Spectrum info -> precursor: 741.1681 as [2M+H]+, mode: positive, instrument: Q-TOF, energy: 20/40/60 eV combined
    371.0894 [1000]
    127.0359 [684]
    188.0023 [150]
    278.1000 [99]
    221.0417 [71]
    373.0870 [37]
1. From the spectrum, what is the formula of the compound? C16H16F2N2O4S
